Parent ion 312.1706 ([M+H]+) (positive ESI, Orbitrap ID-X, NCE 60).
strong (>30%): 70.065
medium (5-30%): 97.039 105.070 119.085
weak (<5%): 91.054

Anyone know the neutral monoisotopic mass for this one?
311.1634
Dominant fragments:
119.085 C9H11+, 105.070 C8H9+, 97.039 C4H5N2O+, 70.065 C4H8N+
Candidate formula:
C18H21N3O2
Key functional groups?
amide, benzene ring, pyrrolidine, pyrimidine
Predicted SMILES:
Cc1cccc(CCC(=O)N2CCC(Oc3ncccn3)C2)c1
